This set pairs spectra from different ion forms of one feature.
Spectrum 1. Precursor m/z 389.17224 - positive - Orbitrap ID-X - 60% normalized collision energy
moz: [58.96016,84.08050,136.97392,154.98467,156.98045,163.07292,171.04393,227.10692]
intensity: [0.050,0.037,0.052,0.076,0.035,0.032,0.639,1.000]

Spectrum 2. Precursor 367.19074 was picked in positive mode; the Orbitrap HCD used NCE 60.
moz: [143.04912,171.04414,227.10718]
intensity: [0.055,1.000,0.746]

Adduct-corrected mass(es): 366.1830 from 389.17224 as [M+Na]+; 366.1835 from 367.19074 as [M+H]+.
Which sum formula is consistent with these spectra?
C23H26O4
Key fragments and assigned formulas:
from the [M+Na]+ precursor, 227.10692 C15H15O2+; 171.04393 C11H7O2+; 163.07292 C8H12NaO2+
Inferred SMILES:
CC1(C)CC(=O)C(C2C3=C(CC(C)(C)CC3=O)Oc3ccccc32)C(=O)C1
